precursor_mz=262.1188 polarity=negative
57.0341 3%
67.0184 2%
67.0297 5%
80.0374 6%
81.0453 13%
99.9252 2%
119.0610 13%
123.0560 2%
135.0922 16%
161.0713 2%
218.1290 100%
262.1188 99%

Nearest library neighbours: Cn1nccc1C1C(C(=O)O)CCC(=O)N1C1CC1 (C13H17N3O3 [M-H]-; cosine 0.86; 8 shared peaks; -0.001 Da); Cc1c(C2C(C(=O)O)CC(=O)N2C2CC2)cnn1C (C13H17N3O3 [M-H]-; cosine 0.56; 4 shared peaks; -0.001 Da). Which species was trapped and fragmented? [M-H]-. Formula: C13H17N3O3. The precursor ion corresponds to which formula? C13H16N3O3-. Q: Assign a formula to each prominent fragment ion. 218.1290 C12H16N3O-; 135.0922 C8H11N2-; 119.0610 C7H7N2-; 81.0453 C4H5N2-; 80.0374 C4H4N2-. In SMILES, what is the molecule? Cn1cncc1C1C(C(=O)O)CCC(=O)N1C1CC1. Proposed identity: rac-(2R,3R)-1-cyclopropyl-2-(1-methyl-1H-imidazol-5-yl)-6-oxopiperidine-3-carboxylic acid. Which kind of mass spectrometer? Orbitrap ID-X. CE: NCE 20/30/60 merged.
